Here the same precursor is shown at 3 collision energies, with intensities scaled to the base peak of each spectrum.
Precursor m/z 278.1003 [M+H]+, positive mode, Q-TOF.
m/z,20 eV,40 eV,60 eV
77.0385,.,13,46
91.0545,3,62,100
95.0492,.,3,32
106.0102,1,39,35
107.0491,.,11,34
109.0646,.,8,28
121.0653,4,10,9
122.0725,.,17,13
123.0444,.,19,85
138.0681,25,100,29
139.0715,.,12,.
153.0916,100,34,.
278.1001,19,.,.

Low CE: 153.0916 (C9H13O2+) most intense. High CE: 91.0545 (C7H7+) most intense.
Determine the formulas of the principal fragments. 153.0916 C9H13O2+; 122.0725 C8H10O+; 109.0646 C7H9O+; 107.0491 C7H7O+; 106.0102 C3H2F2NO+; 91.0545 C7H7+; 77.0385 C6H5+
Which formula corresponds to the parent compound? C12H14F3NO3
SMILES: COc1cc(C(=O)NCC(F)(F)F)cc(OC)c1C
Any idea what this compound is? 3,5-dimethoxy-4-methyl-N-(2,2,2-trifluoroethyl)benzamide
